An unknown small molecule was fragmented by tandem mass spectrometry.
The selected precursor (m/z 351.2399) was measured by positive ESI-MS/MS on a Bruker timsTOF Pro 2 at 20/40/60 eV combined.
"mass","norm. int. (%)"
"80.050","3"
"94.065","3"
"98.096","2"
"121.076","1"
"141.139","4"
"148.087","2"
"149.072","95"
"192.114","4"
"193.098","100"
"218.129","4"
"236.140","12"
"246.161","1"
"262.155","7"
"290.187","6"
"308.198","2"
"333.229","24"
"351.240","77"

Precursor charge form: [M+H]+
Which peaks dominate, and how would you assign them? 333.229 C18H29N4O2+, 193.098 C10H13N2O2+, 149.072 C8H9N2O+
Write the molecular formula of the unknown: C18H30N4O3
Which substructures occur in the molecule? amide; alcohol; tertiary amine; piperazine; pyrazole
Compound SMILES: CC1Cc2c(C(=O)N3CCN(CC(C)(C)O)CC3)nn(C)c2C(C)O1
